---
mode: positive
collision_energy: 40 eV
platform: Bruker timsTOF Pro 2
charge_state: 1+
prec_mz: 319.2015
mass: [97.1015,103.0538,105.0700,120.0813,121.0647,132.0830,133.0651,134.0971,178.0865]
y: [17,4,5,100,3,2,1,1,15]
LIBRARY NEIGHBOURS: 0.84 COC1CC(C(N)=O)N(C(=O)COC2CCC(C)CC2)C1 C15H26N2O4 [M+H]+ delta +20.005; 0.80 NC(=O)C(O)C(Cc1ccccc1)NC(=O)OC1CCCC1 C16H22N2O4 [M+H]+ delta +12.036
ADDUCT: [M+H]+
CANDIDATE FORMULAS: C18H26N2O3 (-0.4 ppm), C16H31O4P (-5.6 ppm), C16H25F3N2O (+7.3 ppm); 17 CHNOPSFCl formulas within 10 ppm
FORMULA: C18H26N2O3
FRAGMENTS: 178.0865 C10H12NO2+; 120.0813 C8H10N+; 97.1015 C7H13+
DIAGNOSTIC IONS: 120.0813 = phenylalanine immonium
SMILES: CC1CCCC(OCC(=O)NC(Cc2ccccc2)C(N)=O)C1
